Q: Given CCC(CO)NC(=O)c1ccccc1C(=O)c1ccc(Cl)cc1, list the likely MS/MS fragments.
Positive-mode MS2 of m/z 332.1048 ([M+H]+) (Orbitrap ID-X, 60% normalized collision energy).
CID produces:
130.028 16
138.994 2
151.054 7
152.062 38
163.990 3
179.049 3
180.057 2
187.031 2
197.059 5
207.044 6
242.037 14
243.021 100
